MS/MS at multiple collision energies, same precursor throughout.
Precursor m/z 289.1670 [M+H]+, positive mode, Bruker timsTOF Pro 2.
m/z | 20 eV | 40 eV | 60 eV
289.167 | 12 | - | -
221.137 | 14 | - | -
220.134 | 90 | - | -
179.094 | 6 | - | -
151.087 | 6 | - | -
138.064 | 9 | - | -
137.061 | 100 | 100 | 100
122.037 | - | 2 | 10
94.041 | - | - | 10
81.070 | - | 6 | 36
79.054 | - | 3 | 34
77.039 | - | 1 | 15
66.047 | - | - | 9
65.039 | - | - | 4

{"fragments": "220.134 C13H18NO2+, 137.061 C8H9O2+, 81.070 C6H9+, 79.054 C6H7+, 77.039 C6H5+", "formula": "C15H20N4O2", "smiles": "CCc1oc(C(=O)N2CCC(n3ccnn3)CC2)cc1C"}
